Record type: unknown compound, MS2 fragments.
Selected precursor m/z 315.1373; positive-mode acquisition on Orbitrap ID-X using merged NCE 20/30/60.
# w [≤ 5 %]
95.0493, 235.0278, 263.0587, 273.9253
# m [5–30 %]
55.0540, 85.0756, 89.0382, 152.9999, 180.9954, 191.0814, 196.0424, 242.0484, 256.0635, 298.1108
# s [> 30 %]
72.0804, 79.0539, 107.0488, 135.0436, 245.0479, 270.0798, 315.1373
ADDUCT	[M+H]+
FORMULA	C14H22N2O4S
SMILES	CCOC(=O)Cc1cccc(S(=O)(=O)NC(C)CCN)c1
